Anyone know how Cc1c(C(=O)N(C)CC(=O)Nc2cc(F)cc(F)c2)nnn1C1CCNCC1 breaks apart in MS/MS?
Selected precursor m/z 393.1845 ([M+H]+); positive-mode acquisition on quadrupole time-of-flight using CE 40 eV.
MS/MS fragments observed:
82.0654 (3, C5H8N+), 84.0819 (100, C5H10N+), 110.0352 (13, C4H4N3O+), 153.0781 (83), 181.0720 (4, C7H9N4O2+), 236.1515 (4), 241.0796 (3), 264.1482 (3)
